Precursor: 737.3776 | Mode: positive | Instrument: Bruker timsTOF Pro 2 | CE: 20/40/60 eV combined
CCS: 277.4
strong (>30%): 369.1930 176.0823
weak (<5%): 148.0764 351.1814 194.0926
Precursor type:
[2M+H]+
Deduce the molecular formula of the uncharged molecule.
C20H24N4O3
SMILES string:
O=C(Nc1cccc(OCC2CCCO2)c1)c1ccc(N2CCCC2)nn1
